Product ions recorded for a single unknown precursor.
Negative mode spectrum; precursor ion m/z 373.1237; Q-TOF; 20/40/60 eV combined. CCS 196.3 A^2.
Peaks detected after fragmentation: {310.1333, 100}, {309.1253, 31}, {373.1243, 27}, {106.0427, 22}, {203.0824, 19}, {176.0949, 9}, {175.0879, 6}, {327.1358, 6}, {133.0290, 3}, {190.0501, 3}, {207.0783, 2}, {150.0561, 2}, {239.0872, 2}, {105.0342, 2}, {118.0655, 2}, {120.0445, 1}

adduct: [M-H]-
fragments: 310.1333 C18H18N2O3-; 309.1253 C18H17N2O3-; 203.0824 C11H11N2O2-; 175.0879 C10H11N2O-; 106.0427 C7H6O-
formula: C19H22N2O4S
rdbe: 10
groups: amide, phenol, benzene ring
smiles: CS(=O)Cc1ccc(CNC(=O)CNC(=O)Cc2ccc(O)cc2)cc1
